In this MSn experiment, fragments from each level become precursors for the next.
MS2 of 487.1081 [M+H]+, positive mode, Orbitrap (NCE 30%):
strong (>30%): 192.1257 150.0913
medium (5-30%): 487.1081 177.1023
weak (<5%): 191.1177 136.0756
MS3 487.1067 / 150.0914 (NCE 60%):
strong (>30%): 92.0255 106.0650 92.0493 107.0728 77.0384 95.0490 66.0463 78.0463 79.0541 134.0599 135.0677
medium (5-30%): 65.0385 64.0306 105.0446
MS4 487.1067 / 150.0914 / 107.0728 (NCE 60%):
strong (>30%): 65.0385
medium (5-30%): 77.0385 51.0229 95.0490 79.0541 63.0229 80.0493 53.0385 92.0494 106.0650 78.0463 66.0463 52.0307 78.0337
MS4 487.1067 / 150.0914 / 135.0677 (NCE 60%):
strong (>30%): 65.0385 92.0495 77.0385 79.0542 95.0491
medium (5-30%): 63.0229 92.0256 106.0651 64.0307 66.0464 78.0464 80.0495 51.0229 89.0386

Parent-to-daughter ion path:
C20H22F3N4O3S2+, minus C11H10F3N3O2S2 gives C9H12NO+, minus C2H3O gives C7H9N+
C20H22F3N4O3S2+, minus C11H10F3N3O2S2 gives C9H12NO+, minus CH3 gives C8H9NO+
{"formula": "C20H21F3N4O3S2", "smiles": "COc1cccc(N2CCN(S(=O)(=O)c3cc(-c4cc(C(F)(F)F)[nH]n4)sc3C)CC2)c1", "name": "1-(3-METHOXYPHENYL)-4-({2-METHYL-5-[5-(TRIFLUOROMETHYL)-1H-PYRAZOL-3-YL]THIOPHEN-3-YL}SULFONYL)PIPERAZINE"}
